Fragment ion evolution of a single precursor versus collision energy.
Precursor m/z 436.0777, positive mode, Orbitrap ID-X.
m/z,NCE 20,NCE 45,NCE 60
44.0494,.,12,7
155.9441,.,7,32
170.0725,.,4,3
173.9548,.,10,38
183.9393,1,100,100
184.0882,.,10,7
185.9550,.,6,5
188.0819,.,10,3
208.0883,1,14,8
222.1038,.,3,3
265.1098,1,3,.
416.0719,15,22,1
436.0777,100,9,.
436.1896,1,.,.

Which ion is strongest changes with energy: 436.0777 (C18H20BrFN5O2+) at the low end, 183.9393 (C6H3BrNO+) at the high end.
1. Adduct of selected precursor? [M+H]+
2. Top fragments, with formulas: 416.0719 C18H19BrN5O2+, 208.0883 C10H11FN3O+, 184.0882 C8H11FN3O+, 183.9393 C6H3BrNO+, 155.9441 C5H3BrN+, 44.0494 C2H6N+
3. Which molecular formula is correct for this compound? C18H19BrFN5O2
4. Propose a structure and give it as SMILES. c1ncc(C(=O)N2CC3CN(c4nc(CC)c(F)c(=O)[nH]4)CC3C2)cc1Br
